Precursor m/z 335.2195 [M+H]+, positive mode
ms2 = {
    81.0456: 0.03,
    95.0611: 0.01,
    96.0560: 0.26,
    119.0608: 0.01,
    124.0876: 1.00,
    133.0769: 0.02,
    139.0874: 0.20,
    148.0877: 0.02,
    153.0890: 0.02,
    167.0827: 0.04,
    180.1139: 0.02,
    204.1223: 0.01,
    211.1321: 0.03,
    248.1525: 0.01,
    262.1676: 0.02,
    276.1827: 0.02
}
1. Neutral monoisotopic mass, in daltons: 334.2117
2. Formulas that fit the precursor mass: C18H29F3O2 (+0.8 ppm), C16H26N6O2 (+1.5 ppm), C11H24F2N10 (-9.3 ppm); 22 CHNOPSFCl formulas within 10 ppm
3. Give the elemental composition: C16H26N6O2
4. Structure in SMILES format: CCn1nc(C)c(CNC2CCOC2c2cnn(CCOC)c2)n1
5. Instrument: Bruker timsTOF Pro 2
6. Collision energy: 40 eV
7. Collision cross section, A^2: 180.9
